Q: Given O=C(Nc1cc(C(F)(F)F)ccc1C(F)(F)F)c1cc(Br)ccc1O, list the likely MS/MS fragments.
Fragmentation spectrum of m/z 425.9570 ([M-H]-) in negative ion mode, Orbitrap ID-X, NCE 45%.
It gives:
Ion m/z	I(rel) %	assignment
78.9187	4	Br-
170.9449	5	C6H4BrO-
195.9399	3	C7H3BrNO-
228.0248	100	C8H4F6N-
425.9552	11	C15H7BrF6NO2-
